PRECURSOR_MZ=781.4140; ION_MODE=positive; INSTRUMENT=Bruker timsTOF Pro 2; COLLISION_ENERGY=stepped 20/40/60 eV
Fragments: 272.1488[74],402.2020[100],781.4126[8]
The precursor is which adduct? [2M+Na]+. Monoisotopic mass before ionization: 379.2121. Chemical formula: C20H25N7O. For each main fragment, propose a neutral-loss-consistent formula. 402.2020 C20H25N7NaO+; 272.1488 C12H19N5NaO+. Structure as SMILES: CNC(=O)c1nc(C)c(C)c(N2CCC(NCc3cccc4cn[nH]c34)C2)n1.
